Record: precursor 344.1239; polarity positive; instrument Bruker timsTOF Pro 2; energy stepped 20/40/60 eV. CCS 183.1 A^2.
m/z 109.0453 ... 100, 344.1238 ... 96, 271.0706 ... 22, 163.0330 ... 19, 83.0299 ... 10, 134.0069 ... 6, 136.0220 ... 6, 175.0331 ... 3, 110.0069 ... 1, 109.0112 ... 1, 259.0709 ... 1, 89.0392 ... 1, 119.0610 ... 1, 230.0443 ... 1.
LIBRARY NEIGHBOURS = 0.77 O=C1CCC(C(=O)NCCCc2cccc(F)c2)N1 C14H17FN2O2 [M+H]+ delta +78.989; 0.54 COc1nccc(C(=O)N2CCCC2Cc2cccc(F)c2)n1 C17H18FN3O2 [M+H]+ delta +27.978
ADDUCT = [M+H]+
FORMULA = C18H18FN3OS
PRECURSOR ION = C18H19FN3OS+
FRAGMENTS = 109.0453 C7H6F+
SMILES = CCN(Cc1cccc(F)c1)C(=O)Cn1ccc(-c2ccsc2)n1
